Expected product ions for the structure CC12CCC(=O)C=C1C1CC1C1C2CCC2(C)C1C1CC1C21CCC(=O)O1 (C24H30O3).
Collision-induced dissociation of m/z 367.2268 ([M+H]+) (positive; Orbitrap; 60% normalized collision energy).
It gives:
strong (>30%): 79.0539 91.0539 93.0695 97.0644 105.0695 131.0852
medium (5-30%): 67.0539 83.0488 107.0852 117.0695 119.0851 143.0852
